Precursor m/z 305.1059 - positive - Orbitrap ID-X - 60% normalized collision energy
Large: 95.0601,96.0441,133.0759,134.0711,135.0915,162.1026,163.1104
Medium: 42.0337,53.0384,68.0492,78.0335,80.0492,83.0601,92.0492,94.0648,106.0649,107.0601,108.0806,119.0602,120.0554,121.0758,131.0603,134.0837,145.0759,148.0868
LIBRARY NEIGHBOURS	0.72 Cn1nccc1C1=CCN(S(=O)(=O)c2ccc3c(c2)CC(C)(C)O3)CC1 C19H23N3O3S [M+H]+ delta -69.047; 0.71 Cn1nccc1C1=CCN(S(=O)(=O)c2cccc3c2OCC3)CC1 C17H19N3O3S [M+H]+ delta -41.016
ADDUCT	[M+H]+
CANDIDATE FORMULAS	C14H16N4O2S (-2.5 ppm), C12H10F2N8 (-3.4 ppm), C15H22Cl2O2 (-3.5 ppm), C13H21Cl2F3 (+4.5 ppm); 25 CHNOPSFCl formulas within 5 ppm
FORMULA	C14H16N4O2S
FRAGMENTS	163.1104 C9H13N3+; 162.1026 C9H12N3+; 135.0915 C8H11N2+; 134.0711 C7H8N3+; 133.0759 C8H9N2+
SMILES	Cn1cc(C2=CCCN(S(=O)(=O)c3ccccn3)C2)cn1
